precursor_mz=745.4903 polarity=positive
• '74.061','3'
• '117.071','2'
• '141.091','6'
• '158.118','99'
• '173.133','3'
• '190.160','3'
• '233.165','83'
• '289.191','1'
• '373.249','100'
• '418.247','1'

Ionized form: [2M+H]+
Write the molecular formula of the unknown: C22H32N2O3
Peak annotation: 373.249 C22H33N2O3+; 233.165 C14H21N2O+; 158.118 C8H16NO2+; 141.091 C8H13O2+
Deduced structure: CC(C)C1CC(CNC(=O)NC2CCOC3(CCOC3)C2)c2ccccc21
MS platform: Bruker timsTOF Pro 2
Which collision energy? 40 eV
CCS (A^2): 273.5
